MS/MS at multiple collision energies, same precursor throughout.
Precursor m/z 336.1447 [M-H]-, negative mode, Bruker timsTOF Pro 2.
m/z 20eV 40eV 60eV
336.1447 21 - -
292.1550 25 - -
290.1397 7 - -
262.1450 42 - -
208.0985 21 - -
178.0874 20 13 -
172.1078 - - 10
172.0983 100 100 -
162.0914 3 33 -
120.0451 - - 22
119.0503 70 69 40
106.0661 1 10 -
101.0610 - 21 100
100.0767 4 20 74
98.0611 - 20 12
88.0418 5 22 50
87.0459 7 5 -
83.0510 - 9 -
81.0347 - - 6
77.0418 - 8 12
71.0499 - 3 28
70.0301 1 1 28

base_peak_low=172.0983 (C8H14NO3-); base_peak_high=101.0610 (C5H9O2-)
{"formula": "C17H23NO6", "smiles": "COc1ccc(CNC(=O)C(C)OCC2CCCO2)cc1C(=O)O"}
